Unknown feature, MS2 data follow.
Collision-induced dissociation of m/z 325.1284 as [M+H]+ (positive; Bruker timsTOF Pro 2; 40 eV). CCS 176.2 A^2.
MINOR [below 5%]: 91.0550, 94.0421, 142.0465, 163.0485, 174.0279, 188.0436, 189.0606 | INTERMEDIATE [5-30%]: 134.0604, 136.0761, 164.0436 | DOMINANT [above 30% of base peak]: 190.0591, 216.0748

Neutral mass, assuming [M+H]+: 325.1284 - 1.0073 = 324.1211 Da.
Formula: C15H15F3N4O, +4.1 ppm, RDBE 9 (one of 53 candidates at 10 ppm).
Major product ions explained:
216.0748 C9H9F3N3+, loss of C6H7NO
190.0591 C7H7F3N3+, loss of C8H9NO
164.0436 C5H5F3N3+, loss of C10H11NO
136.0761 C8H10NO+, loss of C7H6F3N3
134.0604 C8H8NO+, loss of C7H8F3N3
Output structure Oc1cccc(N2CCN(c3ccc(C(F)(F)F)nn3)CC2)c1, formula C15H15F3N4O.
